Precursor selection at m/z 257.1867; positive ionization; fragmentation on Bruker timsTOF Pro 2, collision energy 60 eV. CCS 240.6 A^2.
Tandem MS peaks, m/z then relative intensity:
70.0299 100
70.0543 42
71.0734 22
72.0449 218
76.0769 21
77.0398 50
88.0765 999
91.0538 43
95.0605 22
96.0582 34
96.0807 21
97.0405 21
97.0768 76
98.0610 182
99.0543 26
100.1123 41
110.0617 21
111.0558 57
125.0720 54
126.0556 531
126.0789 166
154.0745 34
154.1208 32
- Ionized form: [M+H]+
- What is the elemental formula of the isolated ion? C13H25N2O3+
- MolecularFormula: C13H24N2O3
- Ring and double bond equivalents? 3
- Substructures: lactam, methoxy
- Deduced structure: COCCN1CCC(=O)NC(CC(C)(C)C)C1=O
- Putative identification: 3-(2,2-dimethylpropyl)-1-(2-methoxyethyl)-1,4-diazepane-2,5-dione
